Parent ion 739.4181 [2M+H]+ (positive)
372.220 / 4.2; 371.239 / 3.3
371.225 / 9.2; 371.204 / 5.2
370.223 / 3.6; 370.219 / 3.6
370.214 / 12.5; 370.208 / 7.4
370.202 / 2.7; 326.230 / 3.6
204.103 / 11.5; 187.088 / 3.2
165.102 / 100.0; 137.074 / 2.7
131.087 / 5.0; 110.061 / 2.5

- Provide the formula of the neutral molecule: C21H27N3O3
- Note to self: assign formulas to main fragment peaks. 370.214 C21H28N3O3+, 204.103 C12H14NO2+, 187.088 C11H11N2O+, 165.102 C9H13N2O+, 131.087 C10H11+
- Double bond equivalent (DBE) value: 10
- What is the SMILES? C(C)n1cc(C(=O)N2CCC(C(=O)O)(c3ccccc3)CC2)c(C(C)C)n1
- Which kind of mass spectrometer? Bruker timsTOF Pro 2
- Energy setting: 60 eV
- Collision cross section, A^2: 272.2
